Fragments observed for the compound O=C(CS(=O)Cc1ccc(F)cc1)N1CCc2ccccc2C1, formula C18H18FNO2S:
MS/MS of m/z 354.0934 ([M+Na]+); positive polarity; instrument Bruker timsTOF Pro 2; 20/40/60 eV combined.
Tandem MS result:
Small peaks (up to 5%) at m/z 197.0812.
Mid-size peaks (5 to 30%) at m/z 154.0631	247.0466.
Big peaks (over 30%) at m/z 245.0485	354.0940.
CCS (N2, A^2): 185.5
